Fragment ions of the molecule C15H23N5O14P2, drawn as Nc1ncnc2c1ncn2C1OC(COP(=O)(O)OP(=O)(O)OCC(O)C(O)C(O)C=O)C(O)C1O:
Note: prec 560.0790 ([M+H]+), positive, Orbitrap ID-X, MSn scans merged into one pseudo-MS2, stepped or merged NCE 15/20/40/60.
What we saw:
moz = np.array([65.0134,67.0291,92.0243,97.0282,119.0352,136.0617,137.0458,232.0830,348.0705])
i = np.array([0.03,0.02,0.05,0.09,0.08,1.00,0.04,0.03,0.16])
